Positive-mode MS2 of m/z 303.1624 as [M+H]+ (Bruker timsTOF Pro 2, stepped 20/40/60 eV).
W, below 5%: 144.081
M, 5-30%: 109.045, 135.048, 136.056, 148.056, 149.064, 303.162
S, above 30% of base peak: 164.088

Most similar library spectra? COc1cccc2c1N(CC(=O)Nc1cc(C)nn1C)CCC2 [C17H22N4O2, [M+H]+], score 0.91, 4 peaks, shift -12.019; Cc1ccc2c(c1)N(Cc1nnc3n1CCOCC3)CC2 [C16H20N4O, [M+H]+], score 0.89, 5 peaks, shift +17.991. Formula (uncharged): C16H19FN4O. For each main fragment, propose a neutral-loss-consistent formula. 164.088 C10H11FN+, 149.064 C9H8FN+, 148.056 C9H7FN+, 136.056 C8H7FN+, 109.045 C7H6F+. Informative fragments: 109.045 = fluorobenzyl. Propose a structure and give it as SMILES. Cc1cc(NC(=O)CN2CCCc3cc(F)ccc32)n(C)n1.
